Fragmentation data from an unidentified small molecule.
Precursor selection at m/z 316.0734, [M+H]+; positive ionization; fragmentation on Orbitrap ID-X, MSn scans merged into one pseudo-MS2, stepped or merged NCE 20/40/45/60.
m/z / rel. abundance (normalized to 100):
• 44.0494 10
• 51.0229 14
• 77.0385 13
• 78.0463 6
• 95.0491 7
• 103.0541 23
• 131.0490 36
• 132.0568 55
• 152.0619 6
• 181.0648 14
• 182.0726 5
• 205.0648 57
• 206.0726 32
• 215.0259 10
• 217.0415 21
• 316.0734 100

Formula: C17H14ClNO3
Smiles: O=C1C(c2ccccc2Oc2ccc(Cl)cc2)=C(O)CN1C
